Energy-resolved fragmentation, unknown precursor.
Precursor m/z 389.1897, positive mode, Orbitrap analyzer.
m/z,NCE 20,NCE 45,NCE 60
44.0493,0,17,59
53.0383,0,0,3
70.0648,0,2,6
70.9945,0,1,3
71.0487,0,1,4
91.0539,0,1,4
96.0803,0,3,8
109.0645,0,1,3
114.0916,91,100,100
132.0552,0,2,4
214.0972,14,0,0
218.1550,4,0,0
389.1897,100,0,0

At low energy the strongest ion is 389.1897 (C21H29N2O3S+), but at high energy 114.0916 (C6H12NO+) outgrows it.
1. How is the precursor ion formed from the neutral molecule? [M+H]+
2. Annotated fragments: 114.0916 C6H12NO+; 44.0493 C2H6N+
3. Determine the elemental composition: C21H28N2O3S
4. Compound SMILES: Cc1ccc(S(=O)(=O)NC(CCN2CCC(O)CC2)c2ccccc2)cc1
